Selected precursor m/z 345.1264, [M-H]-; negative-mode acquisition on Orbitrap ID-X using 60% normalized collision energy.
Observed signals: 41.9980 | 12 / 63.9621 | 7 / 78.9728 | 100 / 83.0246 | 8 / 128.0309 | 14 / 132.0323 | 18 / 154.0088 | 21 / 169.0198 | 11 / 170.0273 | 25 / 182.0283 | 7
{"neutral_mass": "346.1351", "precursor_ion": "C18H21N2O3S-", "fragments": "182.0283 C8H8NO2S-; 170.0273 C7H8NO2S-; 169.0198 C7H7NO2S-; 154.0088 C7H6O2S-; 78.9728 HNO2S-; 63.9621 O2S-; 41.9980 CNO-", "diagnostic_ions": "41.9980 = cyanate", "formula": "C18H22N2O3S", "rdbe": "9", "groups": "amide; sulfonamide; benzene ring", "smiles": "CCC(C(=O)NCCc1ccc(S(N)(=O)=O)cc1)c1ccccc1", "name": "2-phenyl-N-[2-(4-sulfamoylphenyl)ethyl]butanamide"}
